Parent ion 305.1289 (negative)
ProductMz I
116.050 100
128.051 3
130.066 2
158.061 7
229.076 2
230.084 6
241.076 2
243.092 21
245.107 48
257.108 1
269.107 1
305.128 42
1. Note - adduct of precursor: [M-H]-
2. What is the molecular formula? C19H18N2O2
3. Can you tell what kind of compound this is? Indoles
4. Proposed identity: Fusarindole B
5. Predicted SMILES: OCC(O)C(c1c[nH]c2ccccc12)c1c[nH]c2ccccc12
6. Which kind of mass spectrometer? Orbitrap ID-X, MSn scans merged into one pseudo-MS2
7. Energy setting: NCE 20/30/40/60 merged
